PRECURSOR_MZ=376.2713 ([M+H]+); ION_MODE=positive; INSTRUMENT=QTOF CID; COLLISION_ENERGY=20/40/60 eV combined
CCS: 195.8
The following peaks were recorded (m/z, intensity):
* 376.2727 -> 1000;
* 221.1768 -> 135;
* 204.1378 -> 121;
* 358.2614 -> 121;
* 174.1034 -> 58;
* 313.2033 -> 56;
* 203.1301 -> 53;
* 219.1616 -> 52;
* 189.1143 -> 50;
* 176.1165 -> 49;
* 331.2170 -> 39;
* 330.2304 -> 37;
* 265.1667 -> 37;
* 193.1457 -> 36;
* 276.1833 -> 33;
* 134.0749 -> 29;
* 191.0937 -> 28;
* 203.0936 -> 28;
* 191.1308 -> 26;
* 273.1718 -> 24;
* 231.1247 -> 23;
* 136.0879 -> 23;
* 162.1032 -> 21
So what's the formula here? C20H33N5O2. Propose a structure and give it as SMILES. CCC1(O)CCN(C(=O)c2nc(C)c(C)c(N3CCC(N(C)C)C3)n2)CC1.
